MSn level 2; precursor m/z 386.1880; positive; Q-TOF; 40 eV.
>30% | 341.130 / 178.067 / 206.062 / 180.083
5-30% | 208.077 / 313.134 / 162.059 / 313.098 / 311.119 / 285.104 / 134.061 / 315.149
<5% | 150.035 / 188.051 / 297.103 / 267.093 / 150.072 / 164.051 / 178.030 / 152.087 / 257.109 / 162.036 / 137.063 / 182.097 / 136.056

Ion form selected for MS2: [M+H]+. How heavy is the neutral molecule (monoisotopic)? 385.1802. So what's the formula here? C21H24FN3O3. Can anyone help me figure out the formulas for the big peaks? 341.130 C19H18FN2O3+; 313.134 C18H18FN2O2+; 313.098 C17H14FN2O3+; 208.077 C11H11FNO2+; 206.062 C11H9FNO2+; 180.083 C10H11FNO+; 178.067 C10H9FNO+; 162.059 C9H7FN2+. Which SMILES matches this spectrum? c1cc(C)c(NC(=O)c2cc(F)cc(N3CCOCC3)c2)cc1C(=O)NCC. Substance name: N-[5-(ethylcarbamoyl)-2-methylphenyl]-3-fluoro-5-(morpholin-4-yl)benzamide.
